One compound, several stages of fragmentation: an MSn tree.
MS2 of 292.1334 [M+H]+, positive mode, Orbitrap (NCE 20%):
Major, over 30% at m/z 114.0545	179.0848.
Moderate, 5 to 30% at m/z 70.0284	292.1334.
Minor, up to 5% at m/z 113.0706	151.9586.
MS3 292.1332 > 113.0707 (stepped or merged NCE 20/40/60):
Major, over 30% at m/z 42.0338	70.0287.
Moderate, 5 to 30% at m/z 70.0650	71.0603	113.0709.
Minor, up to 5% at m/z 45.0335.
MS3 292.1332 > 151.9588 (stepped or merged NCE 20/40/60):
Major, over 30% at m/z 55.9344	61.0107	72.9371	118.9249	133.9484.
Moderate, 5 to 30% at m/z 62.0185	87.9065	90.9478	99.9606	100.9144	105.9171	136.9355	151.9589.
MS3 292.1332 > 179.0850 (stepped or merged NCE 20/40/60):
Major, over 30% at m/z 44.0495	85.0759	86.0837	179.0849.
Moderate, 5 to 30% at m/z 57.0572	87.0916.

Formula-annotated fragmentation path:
C11H22N3O4S+ -(C6H13NO3S)-> C5H9N2O+
C11H22N3O4S+ -(C5H7NO2)-> C6H15N2O2S+
1. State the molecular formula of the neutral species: C11H21N3O4S
2. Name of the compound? 4-[4-(ethanesulfonyl)piperazine-1-carbonyl]morpholine
3. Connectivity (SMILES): CCS(=O)(=O)N1CCN(C(=O)N2CCOCC2)CC1
